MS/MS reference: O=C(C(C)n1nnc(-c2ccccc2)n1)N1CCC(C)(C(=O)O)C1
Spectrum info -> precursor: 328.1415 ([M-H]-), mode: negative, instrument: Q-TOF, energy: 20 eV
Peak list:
dominant: 256.145 272.129 300.135 328.141 [C16H18N5O3-]
intermediate: 128.072 [C6H10NO2-] 145.052 [C7H5N4-] 173.083 [C9H9N4-] 188.083 228.140 284.152 [C15H18N5O-]
minor: 135.056
Collision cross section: 188.4
